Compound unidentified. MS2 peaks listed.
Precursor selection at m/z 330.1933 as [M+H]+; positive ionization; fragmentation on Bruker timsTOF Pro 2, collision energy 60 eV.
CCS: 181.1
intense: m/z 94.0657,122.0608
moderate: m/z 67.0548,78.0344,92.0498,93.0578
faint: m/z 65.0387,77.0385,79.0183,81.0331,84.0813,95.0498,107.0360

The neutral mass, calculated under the [M+H]+ assumption, is 330.1933 - 1.0073 = 329.1860 Da.
26 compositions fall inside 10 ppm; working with C17H23N5O2 (+2.6 ppm; RDBE 9).
Fragment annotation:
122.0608 C7H8NO+, loss of C10H16N4O
94.0657 C6H8N+, loss of C11H16N4O2
93.0578 C6H7N+, loss of C11H17N4O2
92.0498 C6H6N+, loss of C11H18N4O2
78.0344 C5H4N+, loss of C12H20N4O2
77.0385 C6H5+, loss of C11H19N5O2
67.0548 C5H7+, loss of C12H17N5O2
Here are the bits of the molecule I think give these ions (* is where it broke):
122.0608 *Cc1ccc(OC)nc1
93.0578 *Cc1ccc(*)nc1
92.0498 *Cc1ccc(*)nc1
78.0344 *c1ccc(*)nc1
These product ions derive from n1c(C(=O)NC)ccn1C1CCCN(Cc2ccc(OC)nc2)C1, molecular formula C17H23N5O2.
